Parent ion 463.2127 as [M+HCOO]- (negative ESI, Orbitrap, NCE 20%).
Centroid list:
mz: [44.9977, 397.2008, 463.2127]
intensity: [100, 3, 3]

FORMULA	C24H31FO5
FRAGMENTS	397.2008 C24H29O5-, 44.9977 CHO2-
RDBE	9
SMILES	CC(=O)OC1(C(C)=O)CCC2C3CC(C)C4=CC(=O)C=CC4(C)C3(F)C(O)CC21C
NAME	Fluorometholone acetate
